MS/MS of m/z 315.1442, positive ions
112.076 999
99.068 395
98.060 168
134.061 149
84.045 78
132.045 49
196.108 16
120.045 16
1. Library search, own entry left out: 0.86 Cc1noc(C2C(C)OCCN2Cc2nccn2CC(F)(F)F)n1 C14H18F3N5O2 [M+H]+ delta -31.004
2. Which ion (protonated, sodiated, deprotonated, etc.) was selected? [M+H]+
3. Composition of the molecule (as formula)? C16H18N4O3
4. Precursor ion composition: C16H19N4O3+
5. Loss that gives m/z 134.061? C8H11N3O2
6. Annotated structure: n1oc(C2C(C)OCCN2Cc2nc3ccccc3o2)nc1C
7. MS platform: Bruker timsTOF Pro 2
8. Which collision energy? 40 eV
9. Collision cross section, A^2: 168.6
